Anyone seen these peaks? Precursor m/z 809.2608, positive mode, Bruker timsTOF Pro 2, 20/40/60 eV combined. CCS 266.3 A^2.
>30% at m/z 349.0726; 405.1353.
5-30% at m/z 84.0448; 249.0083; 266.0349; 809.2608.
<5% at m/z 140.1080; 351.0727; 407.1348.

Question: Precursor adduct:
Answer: [2M+H]+
Question: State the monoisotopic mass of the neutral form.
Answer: 404.1267
Question: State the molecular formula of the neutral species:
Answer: C17H20N6O4S
Question: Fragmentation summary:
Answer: 84.0448 C4H6NO+
Question: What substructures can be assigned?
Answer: amide, lactam, sulfonamide, benzene ring
Question: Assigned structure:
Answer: CC(C)(C)N1CC(NC(=O)c2ccc3c(c2)S(=O)(=O)Nc2ncnn2-3)CC1=O
